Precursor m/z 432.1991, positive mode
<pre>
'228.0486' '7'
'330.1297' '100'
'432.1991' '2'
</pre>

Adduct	[M+H]+
Neutral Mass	431.1908
Formula	C24H27F2NO4
Fragments	330.1297 C19H18F2NO2+
Smiles	CC1=C(C(=O)OCC2CCCO2)C(c2ccc(F)c(F)c2)C2=C(CC(C)(C)CC2=O)N1
Instrument	Orbitrap ID-X
Collision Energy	15% (normalized)
